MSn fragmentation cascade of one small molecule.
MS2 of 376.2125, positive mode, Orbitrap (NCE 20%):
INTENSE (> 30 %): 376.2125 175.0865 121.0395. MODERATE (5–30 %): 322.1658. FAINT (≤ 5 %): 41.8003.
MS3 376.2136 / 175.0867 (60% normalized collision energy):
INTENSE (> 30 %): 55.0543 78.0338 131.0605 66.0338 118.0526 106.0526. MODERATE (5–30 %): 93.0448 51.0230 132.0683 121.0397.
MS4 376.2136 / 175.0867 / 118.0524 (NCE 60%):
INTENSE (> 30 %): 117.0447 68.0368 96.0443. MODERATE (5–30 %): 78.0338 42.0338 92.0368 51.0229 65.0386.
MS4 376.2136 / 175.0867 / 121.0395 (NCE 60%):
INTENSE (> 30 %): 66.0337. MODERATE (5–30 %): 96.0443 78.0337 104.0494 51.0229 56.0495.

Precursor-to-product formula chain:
C22H26N5O+, minus C12H15N3 gives C10H11N2O+, minus C3H5O gives C7H6N2+
C22H26N5O+, minus C12H15N3 gives C10H11N2O+, minus C4H6 gives C6H5N2O+
{"adduct": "[M+H]+", "formula": "C22H25N5O", "smiles": "C1CC1CNc1ccc(C(=O)N2CCC(c3c[nH]c4ncccc34)CC2)cn1"}
